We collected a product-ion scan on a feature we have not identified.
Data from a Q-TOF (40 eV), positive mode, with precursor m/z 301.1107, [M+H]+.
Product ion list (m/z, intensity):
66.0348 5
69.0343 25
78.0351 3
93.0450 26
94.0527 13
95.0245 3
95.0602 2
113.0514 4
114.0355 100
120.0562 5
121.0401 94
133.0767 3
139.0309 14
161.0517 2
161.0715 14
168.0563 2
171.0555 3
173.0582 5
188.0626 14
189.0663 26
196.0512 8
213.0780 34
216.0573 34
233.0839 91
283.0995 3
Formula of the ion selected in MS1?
C15H14FN4O2+
Propose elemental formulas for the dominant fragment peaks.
233.0839 C11H10FN4O+; 216.0573 C11H7FN3O+; 189.0663 C10H9N2O2+; 121.0401 C6H5N2O+; 93.0450 C5H5N2+
Neutral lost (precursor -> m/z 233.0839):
C4H4O
Proposed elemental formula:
C15H13FN4O2
How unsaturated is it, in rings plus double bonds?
11
Resolved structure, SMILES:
c1cc(NC(=O)c2ccnc(NC(=O)C3CC3)c2)c(F)cn1
Assigned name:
2-cyclopropaneamido-N-(3-fluoropyridin-4-yl)pyridine-4-carboxamide
